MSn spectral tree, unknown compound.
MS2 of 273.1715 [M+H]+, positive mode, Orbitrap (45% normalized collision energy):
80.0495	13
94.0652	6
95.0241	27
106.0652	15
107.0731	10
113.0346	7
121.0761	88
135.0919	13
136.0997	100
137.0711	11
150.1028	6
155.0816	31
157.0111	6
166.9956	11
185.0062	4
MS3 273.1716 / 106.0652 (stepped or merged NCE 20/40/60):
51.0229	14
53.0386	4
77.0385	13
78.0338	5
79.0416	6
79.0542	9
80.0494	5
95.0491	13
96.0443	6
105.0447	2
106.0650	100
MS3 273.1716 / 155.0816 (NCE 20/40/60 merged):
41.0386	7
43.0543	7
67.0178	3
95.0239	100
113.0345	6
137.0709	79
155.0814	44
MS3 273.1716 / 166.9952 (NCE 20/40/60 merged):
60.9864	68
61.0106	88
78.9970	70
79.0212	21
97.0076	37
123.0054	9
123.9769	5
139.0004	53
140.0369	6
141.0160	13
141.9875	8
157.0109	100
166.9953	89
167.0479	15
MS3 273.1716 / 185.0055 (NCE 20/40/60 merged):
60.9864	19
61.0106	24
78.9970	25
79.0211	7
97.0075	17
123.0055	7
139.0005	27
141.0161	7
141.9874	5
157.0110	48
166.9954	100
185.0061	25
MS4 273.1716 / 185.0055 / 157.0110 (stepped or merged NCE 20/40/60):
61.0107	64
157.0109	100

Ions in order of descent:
C15H21N4O+, minus C8H13N3O gives C7H8N+
Proposed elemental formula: C15H20N4O
Top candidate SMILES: CC(c1ccncc1)N(C)C(=O)c1ccn(C(C)C)n1
